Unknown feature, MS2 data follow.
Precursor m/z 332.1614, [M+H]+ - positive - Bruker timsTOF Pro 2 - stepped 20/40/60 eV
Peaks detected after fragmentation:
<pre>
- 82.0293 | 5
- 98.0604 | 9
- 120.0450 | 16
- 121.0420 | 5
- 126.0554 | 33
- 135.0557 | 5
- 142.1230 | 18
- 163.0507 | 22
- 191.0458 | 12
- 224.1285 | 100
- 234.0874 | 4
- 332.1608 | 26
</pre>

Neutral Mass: 331.1532
Precursor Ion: C17H22N3O4+
Fragments: 191.0458 C9H7N2O3+; 163.0507 C8H7N2O2+; 142.1230 C8H16NO+; 126.0554 C6H8NO2+; 120.0450 C7H6NO+
Formula: C17H21N3O4
Rdbe: 9
Groups: amide; morpholine; furan
Smiles: O=C(CCc1nc(-c2ccco2)no1)N1CCOC2CCCCC21
Name: 3-[3-(furan-2-yl)-1,2,4-oxadiazol-5-yl]-1-(octahydro-2H-1,4-benzoxazin-4-yl)propan-1-one
